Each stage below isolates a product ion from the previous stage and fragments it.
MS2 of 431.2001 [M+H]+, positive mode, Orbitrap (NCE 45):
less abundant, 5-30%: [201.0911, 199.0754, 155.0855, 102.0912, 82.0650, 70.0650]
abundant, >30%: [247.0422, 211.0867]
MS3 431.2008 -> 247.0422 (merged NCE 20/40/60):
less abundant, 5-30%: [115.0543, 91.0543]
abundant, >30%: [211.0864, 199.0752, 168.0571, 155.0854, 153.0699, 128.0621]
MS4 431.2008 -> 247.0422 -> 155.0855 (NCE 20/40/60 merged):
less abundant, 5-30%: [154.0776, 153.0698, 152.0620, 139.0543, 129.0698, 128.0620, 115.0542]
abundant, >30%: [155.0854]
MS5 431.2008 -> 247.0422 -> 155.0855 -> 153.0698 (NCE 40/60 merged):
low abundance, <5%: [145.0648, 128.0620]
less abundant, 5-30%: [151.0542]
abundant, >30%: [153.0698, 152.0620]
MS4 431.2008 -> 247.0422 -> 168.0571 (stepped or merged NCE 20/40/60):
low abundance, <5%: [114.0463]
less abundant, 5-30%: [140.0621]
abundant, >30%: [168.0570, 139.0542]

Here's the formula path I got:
C23H31N2O4S+ -(C10H20N2O)-> C13H11O3S+ -(CO3S)-> C12H11+ -(H2)-> C12H9+
C23H31N2O4S+ -(C10H20N2O)-> C13H11O3S+ -(CH3O2S)-> C12H8O+
1. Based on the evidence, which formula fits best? C23H30N2O4S
2. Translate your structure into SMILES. COC1CCN(C2CCN(S(=O)(=O)c3ccc(Oc4cccc(C)c4)cc3)CC2)C1
